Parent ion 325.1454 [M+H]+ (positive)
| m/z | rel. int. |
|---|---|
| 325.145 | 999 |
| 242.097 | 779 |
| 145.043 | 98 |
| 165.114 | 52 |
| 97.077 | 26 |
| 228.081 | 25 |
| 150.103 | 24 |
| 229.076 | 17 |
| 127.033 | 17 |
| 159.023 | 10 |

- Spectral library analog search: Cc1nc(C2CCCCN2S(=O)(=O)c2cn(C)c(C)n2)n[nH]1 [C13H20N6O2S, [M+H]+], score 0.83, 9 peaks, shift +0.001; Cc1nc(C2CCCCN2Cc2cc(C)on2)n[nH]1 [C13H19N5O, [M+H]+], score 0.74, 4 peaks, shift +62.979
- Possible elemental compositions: C18H17FN4O (-1.6 ppm), C14H26Cl2N2O2 (+3.1 ppm), C13H26ClN2O3P (+3.6 ppm), C13H20N6O2S (+3.9 ppm), C20H20O4 (+6.1 ppm); 44 CHNOPSFCl formulas within 10 ppm
- What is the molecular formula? C13H20N6O2S
- Which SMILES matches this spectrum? CCn1cnc(S(=O)(=O)N2CCCCC2c2n[nH]c(C)n2)c1
- Instrument: Bruker timsTOF Pro 2
- CE: 20 eV
